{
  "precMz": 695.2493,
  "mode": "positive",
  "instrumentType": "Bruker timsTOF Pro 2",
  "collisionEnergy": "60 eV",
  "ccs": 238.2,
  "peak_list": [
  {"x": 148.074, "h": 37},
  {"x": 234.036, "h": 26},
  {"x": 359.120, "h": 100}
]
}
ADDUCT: [2M+Na]+
FORMULA: C14H19F3N2O4
GROUPS: carboxylic acid; amide; lactam; trifluoromethyl
SMILES: CC(CN(C(=O)C1CC(=O)N(CC(F)(F)F)C1)C1CC1)C(=O)O
